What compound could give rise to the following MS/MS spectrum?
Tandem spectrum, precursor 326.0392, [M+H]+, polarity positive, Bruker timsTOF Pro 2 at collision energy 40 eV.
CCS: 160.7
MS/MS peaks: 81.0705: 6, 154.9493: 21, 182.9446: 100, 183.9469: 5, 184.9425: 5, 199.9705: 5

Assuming [M+H]+, what neutral mass results? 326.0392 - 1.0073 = 325.0319 Da.
Allowing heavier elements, C14H16BrNO3 fits at +1.7 ppm (RDBE 7).
Annotated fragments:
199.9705 C7H7BrNO+, loss of C7H10O2
182.9446 C7H4BrO+, loss of C7H13NO2
154.9493 C6H4Br+, loss of C8H13NO3
81.0705 C6H9+, loss of C8H8BrNO3
Answer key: 4-(2-bromobenzamido)cyclohexane-1-carboxylic acid (C14H16BrNO3); SMILES O=C(NC1CCC(C(=O)O)CC1)c1ccccc1Br
